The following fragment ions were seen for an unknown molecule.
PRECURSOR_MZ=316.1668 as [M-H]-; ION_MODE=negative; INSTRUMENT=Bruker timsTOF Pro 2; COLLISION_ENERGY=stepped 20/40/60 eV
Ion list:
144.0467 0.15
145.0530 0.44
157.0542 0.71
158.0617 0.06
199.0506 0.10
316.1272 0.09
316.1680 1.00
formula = C17H23N3O3
smiles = COc1cccc2[nH]cc(CCNC(=O)N3CCC(CO)C3)c12
